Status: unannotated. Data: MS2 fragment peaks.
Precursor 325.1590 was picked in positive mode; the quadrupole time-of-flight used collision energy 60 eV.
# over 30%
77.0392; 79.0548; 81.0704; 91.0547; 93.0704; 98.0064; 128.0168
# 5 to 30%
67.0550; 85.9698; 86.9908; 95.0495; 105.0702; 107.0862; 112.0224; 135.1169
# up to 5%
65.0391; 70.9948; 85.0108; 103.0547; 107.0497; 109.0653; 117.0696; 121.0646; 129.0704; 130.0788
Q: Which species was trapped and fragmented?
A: [M+H]+
Q: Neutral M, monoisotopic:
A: 324.1508
Q: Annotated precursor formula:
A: C16H25N2O3S+
Q: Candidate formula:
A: C16H24N2O3S
Q: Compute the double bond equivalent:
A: 6
Q: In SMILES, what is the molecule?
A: O=C(NCc1nc(CO)cs1)C1CC(O)(C2CCCCC2)C1
